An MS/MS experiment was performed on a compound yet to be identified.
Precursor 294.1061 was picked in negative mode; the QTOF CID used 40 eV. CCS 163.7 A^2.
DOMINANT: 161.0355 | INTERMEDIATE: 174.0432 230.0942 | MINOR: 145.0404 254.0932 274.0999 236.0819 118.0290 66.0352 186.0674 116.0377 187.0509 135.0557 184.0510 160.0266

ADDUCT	[M-H]-
NEUTRAL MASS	295.1132
PRECURSOR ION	C14H14F2N3O2-
FORMULA	C14H15F2N3O2
RDBE	8
SMILES	O=c1c2ccccc2nc(NC2CC(F)(F)C2)n1CCO
